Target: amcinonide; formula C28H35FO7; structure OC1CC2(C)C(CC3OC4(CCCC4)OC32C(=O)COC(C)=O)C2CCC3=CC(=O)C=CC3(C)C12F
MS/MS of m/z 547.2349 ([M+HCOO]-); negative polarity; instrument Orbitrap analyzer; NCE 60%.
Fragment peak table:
44.998:100[CHO2-] 59.013:11[C2H3O2-] 288.078:7 341.118:11 357.149:5
